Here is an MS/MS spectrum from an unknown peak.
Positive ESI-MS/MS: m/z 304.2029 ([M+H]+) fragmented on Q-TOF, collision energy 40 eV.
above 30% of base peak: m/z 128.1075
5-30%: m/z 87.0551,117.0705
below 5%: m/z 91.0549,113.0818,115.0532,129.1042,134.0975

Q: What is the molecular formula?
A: C17H25N3O2
Q: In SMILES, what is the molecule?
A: CC(C)(C)C(=O)NCCNC(=O)NC1Cc2ccccc2C1
